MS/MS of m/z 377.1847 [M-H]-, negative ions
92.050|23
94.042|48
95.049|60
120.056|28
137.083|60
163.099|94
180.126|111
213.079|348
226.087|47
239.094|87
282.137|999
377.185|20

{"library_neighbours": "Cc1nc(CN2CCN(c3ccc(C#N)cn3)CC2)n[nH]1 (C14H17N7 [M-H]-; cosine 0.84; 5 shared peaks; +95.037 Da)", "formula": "C19H22N8O", "fragments": "282.137 C15H16N5O-; 213.079 C11H9N4O-; 180.126 C8H14N5-", "groups": "amide; tertiary amine; benzene ring; piperazine", "smiles": "n1[nH]c(C)nc1CN1CCN(c2ccc(C(=O)Nc3ccccc3)nn2)CC1", "instrument": "Bruker timsTOF Pro 2", "collision_energy": "40 eV", "ccs": "205.7"}
